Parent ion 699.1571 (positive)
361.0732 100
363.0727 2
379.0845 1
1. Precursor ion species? [2M+Na]+
2. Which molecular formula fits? C17H14N4O2S
3. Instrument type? Bruker timsTOF Pro 2
4. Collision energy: 40 eV
5. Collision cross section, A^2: 258.5
